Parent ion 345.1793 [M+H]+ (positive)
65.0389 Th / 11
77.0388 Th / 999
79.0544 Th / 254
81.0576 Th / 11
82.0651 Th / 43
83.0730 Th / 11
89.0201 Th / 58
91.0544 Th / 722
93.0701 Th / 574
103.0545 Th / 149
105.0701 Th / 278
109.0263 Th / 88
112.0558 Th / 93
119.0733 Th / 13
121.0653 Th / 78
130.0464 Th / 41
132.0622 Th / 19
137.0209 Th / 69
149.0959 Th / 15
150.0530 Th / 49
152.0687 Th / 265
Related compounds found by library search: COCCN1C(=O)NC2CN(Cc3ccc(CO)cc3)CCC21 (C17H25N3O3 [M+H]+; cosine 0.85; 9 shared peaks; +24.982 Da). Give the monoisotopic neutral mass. 344.1712. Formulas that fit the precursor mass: C17H23F3N2O2 (+2.5 ppm), C12H30ClN4O3P (-6.9 ppm), C12H21F5N6 (-8.0 ppm); 51 CHNOPSFCl formulas within 10 ppm. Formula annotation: C17H23F3N2O2. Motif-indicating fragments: 91.0544 = benzyl/tropylium, 77.0388 = phenyl. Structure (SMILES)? FC(F)(F)C1CN(C)CC1C(=O)NCc1ccc(COCC)cc1. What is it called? (3S,4S)-N-{[4-(ethoxymethyl)phenyl]methyl}-1-methyl-4-(trifluoromethyl)pyrrolidine-3-carboxamide. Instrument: Bruker timsTOF Pro 2. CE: 60 eV. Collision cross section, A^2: 184.9.
